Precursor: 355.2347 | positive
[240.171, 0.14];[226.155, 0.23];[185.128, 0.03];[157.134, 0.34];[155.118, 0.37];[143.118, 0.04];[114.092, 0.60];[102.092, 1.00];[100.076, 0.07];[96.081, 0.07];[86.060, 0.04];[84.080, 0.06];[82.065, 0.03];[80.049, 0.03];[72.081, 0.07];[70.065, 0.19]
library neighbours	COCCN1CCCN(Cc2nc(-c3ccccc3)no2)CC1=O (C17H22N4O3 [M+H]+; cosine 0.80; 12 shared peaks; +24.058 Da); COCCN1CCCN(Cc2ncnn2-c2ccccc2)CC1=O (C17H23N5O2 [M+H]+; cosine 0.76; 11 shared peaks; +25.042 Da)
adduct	[M+H]+
neutral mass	354.2267
formula	C17H30N4O4
fragments	155.118 C8H15N2O+; 114.092 C6H12NO+; 102.092 C5H12NO+
diagnostic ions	84.080 = tetrahydropyridinium (piperidine type)
smiles	COCCN1CCCN(CC(=O)N2CCCC(NC(C)=O)C2)CC1=O
instrument	Bruker timsTOF Pro 2
collision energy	40 eV
ccs	182.3
